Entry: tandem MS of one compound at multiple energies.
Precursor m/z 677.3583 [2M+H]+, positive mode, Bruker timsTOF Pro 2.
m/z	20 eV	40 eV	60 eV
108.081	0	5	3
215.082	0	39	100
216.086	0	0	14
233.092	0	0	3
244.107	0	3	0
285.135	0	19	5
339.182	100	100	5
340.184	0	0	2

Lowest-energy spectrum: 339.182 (C19H23N4O2+) on top. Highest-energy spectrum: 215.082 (C12H11N2O2+) on top.
{"fragments": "339.182 C19H23N4O2+; 285.135 C15H17N4O2+; 215.082 C12H11N2O2+", "formula": "C19H22N4O2", "smiles": "COc1ccc(C)cc1-n1ccc(C(=O)N(CCC#N)CC2CC2)n1"}
